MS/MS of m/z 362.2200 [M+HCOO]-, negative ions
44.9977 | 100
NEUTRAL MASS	317.2216
CANDIDATE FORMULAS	C17H27N5O (+0.7 ppm), C17H35NS2 (+2.2 ppm), C15H32N3O2P (-4.5 ppm), C12H27F4N5 (+4.8 ppm), C16H31NO5 (+5.0 ppm); 6 CHNOPSFCl formulas within 5 ppm
FORMULA	C17H27N5O
SMILES	CC(C)c1cnn(C)c1CNC1CC(Cn2ccnc2)CC1O
INSTRUMENT	Orbitrap ID-X
COLLISION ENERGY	NCE 15
